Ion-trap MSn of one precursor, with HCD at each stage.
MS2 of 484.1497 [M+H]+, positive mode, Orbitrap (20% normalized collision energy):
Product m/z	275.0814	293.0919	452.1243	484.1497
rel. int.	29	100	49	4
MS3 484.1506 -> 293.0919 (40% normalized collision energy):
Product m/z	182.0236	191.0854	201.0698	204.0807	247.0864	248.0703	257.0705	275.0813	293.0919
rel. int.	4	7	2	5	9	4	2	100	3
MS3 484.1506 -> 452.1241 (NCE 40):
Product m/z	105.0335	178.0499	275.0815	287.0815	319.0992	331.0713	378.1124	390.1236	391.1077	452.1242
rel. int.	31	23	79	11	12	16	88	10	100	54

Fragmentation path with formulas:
C27H22N3O6+ -(CH4O)-> C26H18N3O5+
Which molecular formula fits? C27H21N3O6. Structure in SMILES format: COC(=O)c1ccc(C(=O)OC)c(NC(=O)c2c(-c3ccccc3)c(-c3ccccc3)n[nH]c2=O)c1.
